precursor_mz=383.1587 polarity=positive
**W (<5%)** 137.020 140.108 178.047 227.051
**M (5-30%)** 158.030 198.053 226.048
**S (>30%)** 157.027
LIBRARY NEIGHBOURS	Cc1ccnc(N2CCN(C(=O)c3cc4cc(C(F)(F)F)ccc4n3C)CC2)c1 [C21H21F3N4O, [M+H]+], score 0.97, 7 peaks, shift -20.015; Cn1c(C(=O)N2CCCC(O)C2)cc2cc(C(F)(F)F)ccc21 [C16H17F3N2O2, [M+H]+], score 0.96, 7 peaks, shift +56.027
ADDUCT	[M+H]+
NEUTRAL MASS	382.1504
FORMULA	C19H21F3N2O3
FRAGMENTS	226.048 C11H7F3NO+, 198.053 C10H7F3N+, 140.108 C8H14NO+
SMILES	Cn1c(C(=O)N2CCCCC2CCC(=O)O)cc2cc(C(F)(F)F)ccc21
INSTRUMENT	Bruker timsTOF Pro 2
COLLISION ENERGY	60 eV
CCS	189.8
